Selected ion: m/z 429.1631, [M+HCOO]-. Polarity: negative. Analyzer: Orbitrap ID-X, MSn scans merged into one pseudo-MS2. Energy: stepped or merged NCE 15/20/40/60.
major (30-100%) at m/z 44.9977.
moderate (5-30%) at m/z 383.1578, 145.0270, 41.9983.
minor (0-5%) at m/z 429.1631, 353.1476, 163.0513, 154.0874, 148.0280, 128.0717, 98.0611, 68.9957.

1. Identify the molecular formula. C19H23F3N2O3
2. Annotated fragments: 383.1578 C19H22F3N2O3-; 145.0270 C7H4F3-; 128.0717 C6H10NO2-; 41.9983 CNO-
3. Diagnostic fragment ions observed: 41.9983 = cyanate
4. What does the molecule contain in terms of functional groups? amide, benzene ring, piperidine, trifluoromethyl
5. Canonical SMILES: C1(C(=O)NC2CCN(C(=O)c3ccccc3C(F)(F)F)CC2)CCOCC1
